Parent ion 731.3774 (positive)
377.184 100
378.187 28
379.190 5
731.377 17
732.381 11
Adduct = [2M+Na]+
Neutral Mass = 354.1943
Formula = C21H26N2O3
Fragments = 377.184 C21H26N2NaO3+
Instrument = Bruker timsTOF Pro 2
Collision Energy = 20 eV
Ccs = 273.3
